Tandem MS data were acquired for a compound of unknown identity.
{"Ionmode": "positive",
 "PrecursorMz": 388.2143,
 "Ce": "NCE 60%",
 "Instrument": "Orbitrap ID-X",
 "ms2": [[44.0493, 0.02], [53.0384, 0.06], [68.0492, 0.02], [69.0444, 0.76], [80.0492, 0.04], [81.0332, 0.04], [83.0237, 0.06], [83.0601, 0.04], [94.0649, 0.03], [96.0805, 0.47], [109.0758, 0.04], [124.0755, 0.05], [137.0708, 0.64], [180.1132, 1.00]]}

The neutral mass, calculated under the [M+H]+ assumption, is 388.2143 - 1.0073 = 387.2070 Da.
Searched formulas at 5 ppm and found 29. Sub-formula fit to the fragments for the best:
C20H26FN5O2 -0.1 ppm, 100%
C21H30N3O2P -1.4 ppm, 100%
C22H30ClN3O -1.9 ppm, 100%
C23H25N5O +2.9 ppm, 100%
Fragment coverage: C20H26FN5O2 equals C23H25N5O. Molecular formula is C20H26FN5O2 (-0.1 ppm, RDBE 10).
Diagnostic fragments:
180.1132 C9H14N3O+, loss of C11H13FN2O
137.0708 C7H9N2O+, loss of C13H18FN3O
96.0805 C6H10N+, loss of C14H17FN4O2
83.0237 C3H3N2O+, loss of C17H24FN3O
69.0444 C3H5N2+, loss of C17H22FN3O2
Proposed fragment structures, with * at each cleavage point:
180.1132 *CN1CCC(c2nc(C)no2)CC1
96.0805 *CN1CCC(*)CC1
83.0237 *c1nc(C)no1
Compound: Cc1noc(C2CCN(CC(=O)N3CCN(c4ccccc4F)CC3)CC2)n1; Formula: C20H26FN5O2
